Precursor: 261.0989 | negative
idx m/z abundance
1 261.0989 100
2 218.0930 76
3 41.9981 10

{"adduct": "[M-H]-", "candidate_formulas": "C10H16F2N4S (-0.8 ppm), C8H18F3N2O2P (+1.4 ppm), C12H14N4O3 (-1.6 ppm); 8 CHNOPSFCl formulas within 5 ppm", "formula": "C12H14N4O3", "fragments": "218.0930 C11H12N3O2-, 41.9981 CNO-", "diagnostic_ions": "41.9981 = cyanate", "smiles": "COCCC(=O)Nc1ccc2[nH]nc(C(N)=O)c2c1", "instrument": "Orbitrap ID-X", "collision_energy": "NCE 20%"}
